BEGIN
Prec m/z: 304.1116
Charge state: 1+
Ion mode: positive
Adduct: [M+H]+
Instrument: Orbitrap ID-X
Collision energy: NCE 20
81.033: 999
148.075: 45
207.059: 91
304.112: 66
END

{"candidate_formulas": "C15H17N3O2S (+0.6 ppm), C10H20F3N3S2 (-2.5 ppm), C9H23Cl2N5S (-2.6 ppm), C12H15F2N3O4 (+4.2 ppm); 22 CHNOPSFCl formulas within 5 ppm", "formula": "C15H17N3O2S", "fragments": "207.059 C10H11N2OS+, 148.075 C9H10NO+, 81.033 C5H5O+", "groups": "methoxy; benzene ring; furan", "smiles": "o1cccc1CNC(=S)NN=C(C)c1ccc(OC)cc1"}
